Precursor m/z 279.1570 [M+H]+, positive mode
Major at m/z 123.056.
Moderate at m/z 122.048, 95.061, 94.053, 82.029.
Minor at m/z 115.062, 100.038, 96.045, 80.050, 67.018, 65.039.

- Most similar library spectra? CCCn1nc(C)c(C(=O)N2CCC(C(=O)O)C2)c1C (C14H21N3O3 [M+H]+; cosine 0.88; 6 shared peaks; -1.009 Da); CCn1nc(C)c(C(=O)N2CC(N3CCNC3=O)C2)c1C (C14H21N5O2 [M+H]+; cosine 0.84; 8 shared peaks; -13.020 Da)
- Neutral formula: C12H18N6O2
- What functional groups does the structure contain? amide; methoxy; pyrazole
- Best-matching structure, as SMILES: CCCn1nc(C)c(C(=O)Nc2n[nH]c(OC)n2)c1C
- Instrument: Bruker timsTOF Pro 2
- CE: 60 eV
- CCS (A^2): 167.7
